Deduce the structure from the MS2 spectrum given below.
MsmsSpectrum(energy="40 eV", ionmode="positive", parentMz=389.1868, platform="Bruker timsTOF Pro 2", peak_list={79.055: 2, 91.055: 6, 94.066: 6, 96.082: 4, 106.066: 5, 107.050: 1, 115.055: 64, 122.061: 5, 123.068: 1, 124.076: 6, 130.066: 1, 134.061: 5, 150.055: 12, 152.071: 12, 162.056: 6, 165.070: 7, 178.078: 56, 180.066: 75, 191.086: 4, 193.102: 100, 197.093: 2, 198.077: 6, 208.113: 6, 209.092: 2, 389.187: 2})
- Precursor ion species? [M+H]+
- What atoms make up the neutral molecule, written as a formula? C24H24N2O3
- Any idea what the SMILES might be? O=C(c1coc(C2CCOCC2)n1)N1Cc2ccccc2C(c2ccccc2)C1
- Molecule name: 2-[2-(oxan-4-yl)-1,3-oxazole-4-carbonyl]-4-phenyl-1,2,3,4-tetrahydroisoquinoline
